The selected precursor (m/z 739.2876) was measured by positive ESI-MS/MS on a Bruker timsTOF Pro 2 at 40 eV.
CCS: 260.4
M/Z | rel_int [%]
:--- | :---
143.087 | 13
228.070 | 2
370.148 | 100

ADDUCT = [2M+H]+
NEUTRAL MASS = 369.1399
FORMULA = C21H23NO3S
FRAGMENTS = 370.148 C21H24NO3S+, 143.087 C11H11+
SMILES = CCS(=O)(=O)c1cccc(CC(=O)N2CC3CCC2c2ccccc23)c1
NAME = 1-[(1S,8S)-9-azatricyclo[6.2.2.0,2,7]dodeca-2,4,6-trien-9-yl]-2-[3-(ethanesulfonyl)phenyl]ethan-1-one
